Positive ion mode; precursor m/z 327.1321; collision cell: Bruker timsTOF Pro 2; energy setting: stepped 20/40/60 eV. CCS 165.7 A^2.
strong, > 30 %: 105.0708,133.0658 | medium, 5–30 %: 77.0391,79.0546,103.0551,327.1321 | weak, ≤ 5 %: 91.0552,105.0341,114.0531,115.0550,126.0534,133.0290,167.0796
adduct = [M+H]+
formula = C16H17F3N2O2
smiles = C(CC#N)N(CCC(F)(F)F)C(=O)C1CCOc2ccccc21
